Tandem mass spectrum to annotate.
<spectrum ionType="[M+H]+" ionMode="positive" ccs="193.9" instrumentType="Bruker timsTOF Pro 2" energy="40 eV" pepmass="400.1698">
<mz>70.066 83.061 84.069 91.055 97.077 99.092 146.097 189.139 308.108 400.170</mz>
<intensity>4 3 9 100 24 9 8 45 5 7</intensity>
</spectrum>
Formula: C21H25N3O3S
Groups: amide, tertiary amine, benzene ring, piperazine
Smiles: O=C(CN1CCN(Cc2ccccc2)CC1)Nc1ccc2c(c1)S(=O)(=O)CC2
